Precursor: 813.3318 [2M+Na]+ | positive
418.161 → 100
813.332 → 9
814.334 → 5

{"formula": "C21H24F3NO3", "instrument": "Bruker timsTOF Pro 2", "collision_energy": "20 eV", "ccs": "279.9"}
